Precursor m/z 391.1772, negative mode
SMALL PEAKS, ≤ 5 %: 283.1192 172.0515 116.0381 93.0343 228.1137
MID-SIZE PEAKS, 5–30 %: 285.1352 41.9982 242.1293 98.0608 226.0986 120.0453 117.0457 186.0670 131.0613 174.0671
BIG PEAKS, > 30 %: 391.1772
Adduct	[M-H]-
Formula	C22H24N4O3
Fragments	285.1352 C15H17N4O2-, 98.0608 C5H8NO-, 41.9982 CNO-
Groups	amide; methoxy; benzene ring; piperidine; pyrazole
Smiles	COc1ccccc1CNC(=O)C1CCCN(C(=O)c2ccc3[nH]ncc3c2)C1
Instrument	Orbitrap ID-X
Collision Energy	stepped or merged NCE 20/45/60
